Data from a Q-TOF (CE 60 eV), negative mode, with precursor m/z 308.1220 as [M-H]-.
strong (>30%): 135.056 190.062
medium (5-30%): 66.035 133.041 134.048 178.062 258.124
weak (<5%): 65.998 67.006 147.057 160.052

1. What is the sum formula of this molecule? C15H17F2N3O2
2. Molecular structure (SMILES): O=C(c1cc(=O)[nH]c(C2CC2)n1)N1CCC2C(CC1)C2(F)F
